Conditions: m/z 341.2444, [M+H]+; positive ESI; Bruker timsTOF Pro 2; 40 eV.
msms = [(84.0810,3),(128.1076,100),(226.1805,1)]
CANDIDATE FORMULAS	C21H31F3 (-1.9 ppm), C18H32N2O4 (+2.7 ppm), C23H32O2 (-9.1 ppm); 20 CHNOPSFCl formulas within 10 ppm
FORMULA	C18H32N2O4
FRAGMENTS	128.1076 C7H14NO+, 84.0810 C5H10N+
SMILES	CCOC1CC(NC(=O)C(C)(C)N2CCOCC2)C12CCOCC2
